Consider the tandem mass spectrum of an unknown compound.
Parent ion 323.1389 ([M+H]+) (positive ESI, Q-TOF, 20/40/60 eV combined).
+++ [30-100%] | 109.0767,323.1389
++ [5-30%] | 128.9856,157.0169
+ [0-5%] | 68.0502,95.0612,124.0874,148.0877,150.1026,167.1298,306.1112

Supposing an [M+H]+ ion, M works out to 323.1389 - 1.0073 = 322.1316 Da.
Considering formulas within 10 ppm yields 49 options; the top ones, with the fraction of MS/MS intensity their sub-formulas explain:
C9H16F2N8O3 +0.9 ppm, 100%
C14H19ClN6O +2.3 ppm, 100%
C12H18N8OS -2.5 ppm, 100%
Tie-break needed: C14H19ClN6O = C9H16F2N8O3 on fragment coverage. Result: C14H19ClN6O (+2.3 ppm, RDBE 8).
Diagnostic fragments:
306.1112 C14H17ClN5O+, loss of ammonia (H3N)
157.0169 C6H6ClN2O+, loss of C8H14N4
150.1026 C8H12N3+, loss of C6H8ClN3O
128.9856 C4H2ClN2O+, loss of C10H18N4
109.0767 C6H9N2+, loss of C8H11ClN4O
Each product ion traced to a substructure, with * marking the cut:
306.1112 *C1CN(C(=O)c2c(Cl)cnn2CC)CC1c1cncn1C
157.0169 *C(=O)c1c(Cl)cnn1CC
128.9856 *C(=O)c1c(Cl)cnn1*
109.0767 *CC(*)c1cncn1C
Record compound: rac-(3R,4S)-1-(4-chloro-1-ethyl-1H-pyrazole-5-carbonyl)-4-(1-methyl-1H-imidazol-5-yl)pyrrolidin-3-amine [C14H19ClN6O] CCn1ncc(Cl)c1C(=O)N1CC(N)C(c2cncn2C)C1
